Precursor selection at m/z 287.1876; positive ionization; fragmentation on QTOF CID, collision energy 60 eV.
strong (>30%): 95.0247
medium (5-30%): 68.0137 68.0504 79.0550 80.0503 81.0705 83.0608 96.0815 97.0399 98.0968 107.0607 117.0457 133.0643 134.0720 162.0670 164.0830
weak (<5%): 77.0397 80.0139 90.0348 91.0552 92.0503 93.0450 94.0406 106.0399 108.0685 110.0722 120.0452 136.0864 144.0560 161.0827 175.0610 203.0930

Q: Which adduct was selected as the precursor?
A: [M+H]+
Q: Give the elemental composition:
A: C16H22N4O
Q: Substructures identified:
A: amide; aniline nitrogen; pyrrolidine; pyrimidine
Q: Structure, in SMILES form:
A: CC1CC2(CCC2)CN1C(=O)c1cnc(C2CC2)nc1N
